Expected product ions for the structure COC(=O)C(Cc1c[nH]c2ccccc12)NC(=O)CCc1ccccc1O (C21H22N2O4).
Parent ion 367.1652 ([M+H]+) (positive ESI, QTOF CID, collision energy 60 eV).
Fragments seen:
above 30% of base peak: m/z 107.0498; 132.0815; 142.0661; 143.0734; 145.0528; 160.0766
5-30%: m/z 77.0387; 121.0653
